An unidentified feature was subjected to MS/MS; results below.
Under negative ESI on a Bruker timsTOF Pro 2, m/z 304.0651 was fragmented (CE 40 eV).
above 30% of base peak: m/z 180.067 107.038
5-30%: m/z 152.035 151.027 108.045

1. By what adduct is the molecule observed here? [M-H]-
2. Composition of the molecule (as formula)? C15H15NO4S
3. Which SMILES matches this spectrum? c1cscc1CC(=O)Nc1ccc(C(=O)OCC)cc1O
